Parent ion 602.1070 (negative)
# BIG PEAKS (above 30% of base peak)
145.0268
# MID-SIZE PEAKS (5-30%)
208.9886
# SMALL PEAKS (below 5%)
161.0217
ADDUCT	[M-H]-
CANDIDATE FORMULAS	C20H28Cl2FN5O11 (-0.6 ppm), C27H23F6NO6S (-1.2 ppm), C21H20F3N7O11 (-5.0 ppm); 437 CHNOPSFCl formulas within 5 ppm
FORMULA	C27H23F6NO6S
FRAGMENTS	208.9886 C7H4F3O2S-; 161.0217 C7H4F3O-; 145.0268 C7H4F3-
GROUPS	carboxylic acid, aniline nitrogen, sulfonamide, benzene ring, trifluoromethyl, aryl fluoride
NAME	Cintirorgon
SMILES	CC(C)(CC1CN(S(=O)(=O)c2cccc(C(F)(F)F)c2)c2cc(-c3cc(F)cc(OC(F)F)c3)ccc2O1)C(=O)O
INSTRUMENT	Orbitrap ID-X
COLLISION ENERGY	NCE 60
